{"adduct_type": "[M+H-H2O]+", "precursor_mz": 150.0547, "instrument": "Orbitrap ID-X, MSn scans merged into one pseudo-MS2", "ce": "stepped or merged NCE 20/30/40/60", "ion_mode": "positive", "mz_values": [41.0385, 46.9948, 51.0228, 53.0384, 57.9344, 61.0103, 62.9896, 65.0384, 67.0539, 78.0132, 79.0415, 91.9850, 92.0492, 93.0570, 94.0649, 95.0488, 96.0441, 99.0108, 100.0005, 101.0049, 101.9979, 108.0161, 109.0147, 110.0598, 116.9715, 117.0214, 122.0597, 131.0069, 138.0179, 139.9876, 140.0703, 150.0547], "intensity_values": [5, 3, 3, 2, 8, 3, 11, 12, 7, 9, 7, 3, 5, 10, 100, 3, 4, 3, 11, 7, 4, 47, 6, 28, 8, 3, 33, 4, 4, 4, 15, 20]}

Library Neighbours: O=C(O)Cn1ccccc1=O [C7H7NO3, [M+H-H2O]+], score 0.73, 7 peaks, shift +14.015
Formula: C8H9NO3
Fragments: 122.0597 C7H8NO+; 110.0598 C6H8NO+; 94.0649 C6H8N+; 93.0570 C6H7N+; 79.0415 C5H5N+
Smiles: Cc1ccn(CC(=O)O)c(=O)c1
